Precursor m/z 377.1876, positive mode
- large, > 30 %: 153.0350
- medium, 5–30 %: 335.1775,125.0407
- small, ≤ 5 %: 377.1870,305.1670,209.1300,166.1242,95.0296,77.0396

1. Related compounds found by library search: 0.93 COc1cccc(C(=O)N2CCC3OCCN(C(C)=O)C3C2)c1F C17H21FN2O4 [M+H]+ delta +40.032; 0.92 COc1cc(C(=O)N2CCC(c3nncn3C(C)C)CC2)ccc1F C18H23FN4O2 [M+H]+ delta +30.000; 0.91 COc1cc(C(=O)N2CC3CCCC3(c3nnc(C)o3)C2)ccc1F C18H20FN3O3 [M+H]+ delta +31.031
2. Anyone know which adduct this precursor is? [M+H]+
3. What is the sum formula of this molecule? C20H25FN2O4
4. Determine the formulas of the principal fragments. 335.1775 C18H24FN2O3+, 153.0350 C8H6FO2+, 125.0407 C7H6FO+
5. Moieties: amide; methoxy; benzene ring; piperidine; pyrrolidine; aryl fluoride
6. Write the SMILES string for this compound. COc1cc(C(=O)N2CCC3(CC2)CN(C(C)=O)C2COCC23)ccc1F
7. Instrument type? Bruker timsTOF Pro 2
8. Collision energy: 40 eV
9. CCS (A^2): 188.9
